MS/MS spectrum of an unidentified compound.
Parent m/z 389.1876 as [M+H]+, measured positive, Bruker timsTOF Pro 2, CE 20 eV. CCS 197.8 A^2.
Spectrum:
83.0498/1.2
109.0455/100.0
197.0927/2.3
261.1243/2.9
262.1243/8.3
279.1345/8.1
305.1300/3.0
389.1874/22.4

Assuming [M+H]+, subtracting the adduct gives 389.1876 - 1.0073 = 388.1803 Da for the neutral.
97 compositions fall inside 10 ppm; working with C21H25FN2O4 (+1.3 ppm; RDBE 10).
Key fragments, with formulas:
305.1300 C16H18FN2O3+, loss of C5H8O
279.1345 C14H19N2O4+, loss of C7H7F
109.0455 C7H6F+, loss of C14H20N2O4; fluorobenzyl
For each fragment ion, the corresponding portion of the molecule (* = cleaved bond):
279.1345 *N(C(=O)c1coc(C2CCOCC2)n1)C1CCOCC1
109.0455 *Cc1ccc(F)cc1
Record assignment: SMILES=c1(F)ccc(CN(C(=O)c2coc(C3CCOCC3)n2)C2CCOCC2)cc1; formula=C21H25FN2O4
